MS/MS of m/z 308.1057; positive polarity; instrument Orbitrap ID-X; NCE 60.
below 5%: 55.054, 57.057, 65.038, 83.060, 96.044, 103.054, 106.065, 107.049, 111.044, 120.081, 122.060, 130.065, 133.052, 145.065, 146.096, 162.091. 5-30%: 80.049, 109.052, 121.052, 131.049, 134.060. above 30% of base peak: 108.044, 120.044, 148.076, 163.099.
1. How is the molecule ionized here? [M+H]+
2. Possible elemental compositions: C9H18ClN7OS (+0.7 ppm), C14H17N3O3S (-2.1 ppm), C22H13NO (-4.2 ppm); 23 CHNOPSFCl formulas within 5 ppm
3. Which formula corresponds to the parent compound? C14H17N3O3S
4. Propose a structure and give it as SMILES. CCC1CN(S(=O)(=O)c2cn(C)cn2)c2ccccc2O1
